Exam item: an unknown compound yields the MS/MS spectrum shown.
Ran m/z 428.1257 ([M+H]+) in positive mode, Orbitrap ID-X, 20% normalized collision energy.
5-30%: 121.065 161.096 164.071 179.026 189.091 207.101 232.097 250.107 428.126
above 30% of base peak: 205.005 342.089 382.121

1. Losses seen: CH2O2 (formic acid (or H2O + CO)) to 382.121
2. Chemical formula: C23H22ClNO5
3. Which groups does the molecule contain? carboxylic acid, amide, benzene ring, furan, aryl chloride
4. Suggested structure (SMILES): CC(C)(Oc1ccc(CCNC(=O)c2ccc(-c3ccc(Cl)cc3)o2)cc1)C(=O)O
